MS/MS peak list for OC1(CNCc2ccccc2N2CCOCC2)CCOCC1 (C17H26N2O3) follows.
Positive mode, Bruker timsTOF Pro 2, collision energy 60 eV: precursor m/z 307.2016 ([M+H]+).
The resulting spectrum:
118.0656 | 100.0
91.0545 | 58.5
120.0813 | 37.7
131.0735 | 33.6
117.0584 | 33.0
148.1127 | 30.8
146.0971 | 30.2
130.0658 | 27.4
